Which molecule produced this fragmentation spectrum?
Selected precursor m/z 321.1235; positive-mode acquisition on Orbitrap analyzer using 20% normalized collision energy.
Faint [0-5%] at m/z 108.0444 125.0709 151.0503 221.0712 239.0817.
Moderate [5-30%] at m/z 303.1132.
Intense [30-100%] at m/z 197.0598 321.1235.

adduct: [M+H]+
formula: C19H16N2O3
smiles: Cc1ccc(C=NNC(=O)c2ccccc2Oc2ccccc2)o1
